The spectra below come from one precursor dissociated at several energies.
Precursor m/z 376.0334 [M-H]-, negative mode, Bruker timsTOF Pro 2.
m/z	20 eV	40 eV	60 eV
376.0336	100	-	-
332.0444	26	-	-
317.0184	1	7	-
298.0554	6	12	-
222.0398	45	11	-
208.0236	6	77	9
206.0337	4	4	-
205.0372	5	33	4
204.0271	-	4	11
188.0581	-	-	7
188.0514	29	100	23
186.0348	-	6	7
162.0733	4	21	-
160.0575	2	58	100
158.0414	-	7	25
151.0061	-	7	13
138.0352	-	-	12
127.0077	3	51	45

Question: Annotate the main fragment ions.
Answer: 332.0444 C16H12ClFN3S-; 222.0398 C11H9FNOS-; 208.0236 C10H7FNOS-; 205.0372 C11H8FNS-; 151.0061 C7H4ClN2-
Question: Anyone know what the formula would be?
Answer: C17H13ClFN3O2S
Question: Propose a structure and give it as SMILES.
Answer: c1nc(NC(=O)Cn2c(-c3ccc(F)cc3)c(C)sc2=O)ccc1Cl
